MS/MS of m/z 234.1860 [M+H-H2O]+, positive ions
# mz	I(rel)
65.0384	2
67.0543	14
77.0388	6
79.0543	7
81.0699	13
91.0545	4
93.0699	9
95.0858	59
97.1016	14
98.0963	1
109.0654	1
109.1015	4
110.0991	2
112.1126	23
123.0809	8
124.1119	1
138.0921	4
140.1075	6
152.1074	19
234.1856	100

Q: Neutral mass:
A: 251.1885
Q: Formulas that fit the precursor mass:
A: C12H26FNO3 (-1.5 ppm), C15H25NO2 (+3.0 ppm), C10H26ClN5 (+6.4 ppm), C8H22FN7O (+9.2 ppm); 5 CHNOPSFCl formulas within 10 ppm
Q: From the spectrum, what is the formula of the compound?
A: C15H25NO2
Q: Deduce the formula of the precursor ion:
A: C15H24NO+
Q: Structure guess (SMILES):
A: O=C(CC1=CCCCC1)NCC1CCCC(O)C1
Q: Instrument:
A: Bruker timsTOF Pro 2
Q: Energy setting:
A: stepped 20/40/60 eV
Q: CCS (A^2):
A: 158.6
